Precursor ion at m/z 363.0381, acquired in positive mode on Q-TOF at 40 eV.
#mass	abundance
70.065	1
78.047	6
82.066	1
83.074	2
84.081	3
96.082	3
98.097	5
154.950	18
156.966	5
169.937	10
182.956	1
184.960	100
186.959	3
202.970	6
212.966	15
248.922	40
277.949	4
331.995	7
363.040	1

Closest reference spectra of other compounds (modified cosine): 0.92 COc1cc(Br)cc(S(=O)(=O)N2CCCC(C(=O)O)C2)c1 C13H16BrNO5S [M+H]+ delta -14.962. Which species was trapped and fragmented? [M+H]+. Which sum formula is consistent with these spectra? C13H19BrN2O3S. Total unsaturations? 5. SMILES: CNCC1CCCN1S(=O)(=O)c1ccc(Br)c(OC)c1.
